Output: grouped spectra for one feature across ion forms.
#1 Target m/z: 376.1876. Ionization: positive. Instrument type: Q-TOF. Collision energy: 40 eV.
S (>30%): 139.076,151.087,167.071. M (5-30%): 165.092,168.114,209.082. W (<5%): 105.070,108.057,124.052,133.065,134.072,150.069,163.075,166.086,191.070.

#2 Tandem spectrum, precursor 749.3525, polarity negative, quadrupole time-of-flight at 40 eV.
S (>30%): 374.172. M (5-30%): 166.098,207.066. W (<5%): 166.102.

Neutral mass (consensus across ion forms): 375.1803 from 376.1876 as [M+H]+, 375.1799 from 749.3525 as [2M-H]-
Q: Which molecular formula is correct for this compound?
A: C19H25N3O5
Q: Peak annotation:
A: from the [M+H]+ precursor, 209.082 C11H13O4+; 167.071 C9H11O3+; 165.092 C10H13O2+; 151.087 C8H11N2O+; 139.076 C8H11O2+
Q: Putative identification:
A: 3-[(3-tert-butyl-1H-pyrazol-5-yl)formamido]-3-(3,4-dimethoxyphenyl)propanoic acid
Q: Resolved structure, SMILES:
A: COc1ccc(C(CC(=O)O)NC(=O)c2cc(C(C)(C)C)n[nH]2)cc1OC
